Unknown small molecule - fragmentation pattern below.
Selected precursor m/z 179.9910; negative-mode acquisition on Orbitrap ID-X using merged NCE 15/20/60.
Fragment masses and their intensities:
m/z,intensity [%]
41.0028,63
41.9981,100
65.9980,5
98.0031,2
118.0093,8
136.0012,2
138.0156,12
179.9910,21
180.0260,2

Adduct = [M-H]-
Neutral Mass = 180.9987
Precursor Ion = C5HF3NO3-
Fragments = 65.9980 C3NO-
Formula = C5H2F3NO3
Rdbe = 4
Groups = carboxylic acid; trifluoromethyl
Smiles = O=C(O)c1cc(C(F)(F)F)no1
